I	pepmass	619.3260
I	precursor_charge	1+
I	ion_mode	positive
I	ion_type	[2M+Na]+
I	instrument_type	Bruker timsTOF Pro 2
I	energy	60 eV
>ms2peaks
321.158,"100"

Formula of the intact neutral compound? C18H22N2O2. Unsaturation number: 9.
